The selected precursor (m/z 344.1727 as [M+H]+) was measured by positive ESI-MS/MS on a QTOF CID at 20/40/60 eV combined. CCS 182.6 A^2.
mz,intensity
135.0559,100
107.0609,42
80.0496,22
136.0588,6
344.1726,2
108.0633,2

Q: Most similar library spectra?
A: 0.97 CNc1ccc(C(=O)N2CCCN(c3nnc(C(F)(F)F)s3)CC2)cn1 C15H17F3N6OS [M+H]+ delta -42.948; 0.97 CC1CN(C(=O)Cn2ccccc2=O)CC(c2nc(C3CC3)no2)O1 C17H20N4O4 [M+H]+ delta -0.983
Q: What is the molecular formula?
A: C17H21N5O3
Q: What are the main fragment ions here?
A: 135.0559 C7H7N2O+, 107.0609 C6H7N2+, 80.0496 C5H6N+
Q: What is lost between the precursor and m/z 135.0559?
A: C10H15N3O2
Q: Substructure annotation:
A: amide; morpholine; pyrazole
Q: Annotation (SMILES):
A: CC1OCCN(C(=O)c2c[nH]nc2C2CC2)C1c1nc(C2CC2)no1
